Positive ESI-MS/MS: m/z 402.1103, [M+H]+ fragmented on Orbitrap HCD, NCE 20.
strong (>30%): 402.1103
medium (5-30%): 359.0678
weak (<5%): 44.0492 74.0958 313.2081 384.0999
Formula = C21H20ClNO5
Precursor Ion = C21H21ClNO5+
Fragments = 359.0678 C19H16ClO5+
Class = Phenylpropanoids and polyketides > Flavonoids > Flavones
Smiles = c1(-c2cc(=O)c3c(O)cc(O)c(C4CCN(C)C4CO)c3o2)ccccc1Cl
Name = riviciclib
